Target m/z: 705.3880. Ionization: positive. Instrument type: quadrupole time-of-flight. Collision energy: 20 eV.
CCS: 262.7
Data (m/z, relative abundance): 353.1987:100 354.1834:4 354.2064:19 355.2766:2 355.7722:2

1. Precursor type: [2M+H]+
2. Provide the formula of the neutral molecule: C20H24N4O2
3. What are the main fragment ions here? 353.1987 C20H25N4O2+
